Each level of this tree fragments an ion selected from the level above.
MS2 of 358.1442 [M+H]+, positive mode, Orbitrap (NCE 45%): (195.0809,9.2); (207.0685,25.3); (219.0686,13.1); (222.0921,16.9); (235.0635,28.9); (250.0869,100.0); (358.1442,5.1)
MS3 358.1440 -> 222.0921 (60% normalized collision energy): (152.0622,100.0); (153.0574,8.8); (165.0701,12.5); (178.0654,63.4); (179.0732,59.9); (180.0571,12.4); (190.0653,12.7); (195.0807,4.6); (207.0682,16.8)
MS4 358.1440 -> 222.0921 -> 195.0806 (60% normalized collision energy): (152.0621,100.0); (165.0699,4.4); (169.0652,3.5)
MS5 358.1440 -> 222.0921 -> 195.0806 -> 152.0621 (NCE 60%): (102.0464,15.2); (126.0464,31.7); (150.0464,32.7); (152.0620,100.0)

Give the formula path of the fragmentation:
C23H20NO3+ -(C8H8O2)-> C15H12NO+ -(CHN)-> C14H11O+ -(C2H3O)-> C12H8+
formula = C23H19NO3
smiles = COc1ccc(C(=C2C(=O)Nc3ccccc32)c2ccc(OC)cc2)cc1
